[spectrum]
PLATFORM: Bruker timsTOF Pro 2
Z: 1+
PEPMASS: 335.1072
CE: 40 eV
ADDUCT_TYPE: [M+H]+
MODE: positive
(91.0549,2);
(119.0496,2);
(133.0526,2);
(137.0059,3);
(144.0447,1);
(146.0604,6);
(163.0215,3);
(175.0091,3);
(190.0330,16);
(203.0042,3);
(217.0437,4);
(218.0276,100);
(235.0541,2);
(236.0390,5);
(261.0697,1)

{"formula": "C16H18N2O4S", "smiles": "COC(=O)CC(C)NC(=O)c1csc(-c2ccccc2OC)n1", "name": "methyl 3-{[2-(2-methoxyphenyl)-1,3-thiazol-4-yl]formamido}butanoate"}
